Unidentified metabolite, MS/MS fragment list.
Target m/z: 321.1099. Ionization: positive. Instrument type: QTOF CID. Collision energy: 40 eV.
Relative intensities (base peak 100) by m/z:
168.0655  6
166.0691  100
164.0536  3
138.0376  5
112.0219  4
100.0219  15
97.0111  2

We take [M+H]+, so the intact neutral weighs 321.1099 - 1.0073 = 320.1026 Da.
Formula: C16H20N2OS2, +2.9 ppm, RDBE 8 (one of 72 candidates at 10 ppm).
The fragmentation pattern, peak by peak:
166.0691 C9H12NS+, loss of C7H9NOS
138.0376 C7H8NS+, loss of C9H13NOS
112.0219 C5H6NS+, loss of C11H15NOS
100.0219 C4H6NS+, loss of C12H15NOS
Structural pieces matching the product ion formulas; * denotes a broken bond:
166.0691 *C1(c2nc(C)cs2)CCCC1
100.0219 *c1nc(C)cs1
The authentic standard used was N-[1-(4-methyl-1,3-thiazol-2-yl)cyclopentyl]-3-(thiophen-3-yl)propanamide, C16H20N2OS2, SMILES Cc1csc(C2(NC(=O)CCc3ccsc3)CCCC2)n1.
